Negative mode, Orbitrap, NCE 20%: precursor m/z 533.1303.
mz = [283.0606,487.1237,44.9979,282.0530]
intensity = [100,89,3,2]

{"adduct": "[M+HCOO]-", "neutral_mass": "488.1319", "candidate_formulas": "C11H31ClFN8O4PS2 (+0.2 ppm), C24H24O11 (+0.5 ppm), C13H27Cl2N10O4P (-2.1 ppm), C23H19F3N4O5 (+2.8 ppm), C12H27F3N6O7S2 (-2.8 ppm); 228 CHNOPSFCl formulas within 5 ppm", "formula": "C24H24O11", "neutral_losses": "CH2O2 (formic acid from the adduct) to 487.1237", "class": "Isoflavonoids / Isoflavonoid O-glycosides", "smiles": "COc1cc2c(=O)c(-c3ccc(O)cc3)coc2cc1OC1OC(COC(C)=O)C(O)C(O)C1O", "name": "6''-O-ACETYLGLYCITIN", "main_genus": "Glycine"}
